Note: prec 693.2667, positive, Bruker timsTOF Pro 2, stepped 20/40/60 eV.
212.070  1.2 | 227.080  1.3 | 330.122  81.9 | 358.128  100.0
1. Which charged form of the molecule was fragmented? [2M+Na]+
2. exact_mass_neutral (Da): 335.1382
3. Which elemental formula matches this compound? C18H17N5O2
4. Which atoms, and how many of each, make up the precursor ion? C36H34N10NaO4+
5. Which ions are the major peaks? 358.128 C18H17N5NaO2+
6. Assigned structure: N1(C(=O)C(C)n2nnc(-c3ccccc3)n2)CCOc2ccccc21
